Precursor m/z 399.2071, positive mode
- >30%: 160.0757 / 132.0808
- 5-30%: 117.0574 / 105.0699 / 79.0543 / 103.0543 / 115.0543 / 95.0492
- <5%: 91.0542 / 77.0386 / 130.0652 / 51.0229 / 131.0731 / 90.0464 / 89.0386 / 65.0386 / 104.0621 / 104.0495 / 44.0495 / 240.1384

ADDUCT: [M+H]+
FORMULA: C26H26N2O2
FRAGMENTS: 160.0757 C10H10NO+, 132.0808 C9H10N+, 117.0574 C8H7N+
SMILES: CC(NC(=O)C(Cc1ccccc1)Cc1ccccc1)c1ccc2c(c1)CC(=O)N2
INSTRUMENT: Orbitrap ID-X, MSn scans merged into one pseudo-MS2
COLLISION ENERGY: NCE 15/20/40/60 merged
